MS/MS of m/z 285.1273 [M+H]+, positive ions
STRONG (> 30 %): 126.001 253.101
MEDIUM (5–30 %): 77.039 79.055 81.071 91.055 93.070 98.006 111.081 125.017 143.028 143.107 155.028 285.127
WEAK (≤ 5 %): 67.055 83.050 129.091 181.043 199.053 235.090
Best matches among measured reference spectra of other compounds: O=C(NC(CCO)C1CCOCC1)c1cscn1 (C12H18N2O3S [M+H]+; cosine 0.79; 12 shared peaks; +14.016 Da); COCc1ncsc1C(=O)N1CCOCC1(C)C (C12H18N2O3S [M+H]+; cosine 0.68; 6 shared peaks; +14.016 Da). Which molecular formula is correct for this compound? C13H20N2O3S. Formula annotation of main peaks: 253.101 C12H17N2O2S+, 155.028 C6H7N2OS+, 143.028 C5H7N2OS+, 126.001 C5H4NOS+, 125.017 C5H5N2S+, 111.081 C7H11O+, 98.006 C4H4NS+, 93.070 C7H9+. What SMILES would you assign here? COCC(NC(=O)c1cc(C)sn1)C1CCOCC1. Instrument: Bruker timsTOF Pro 2. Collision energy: 20/40/60 eV combined. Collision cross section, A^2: 165.6.
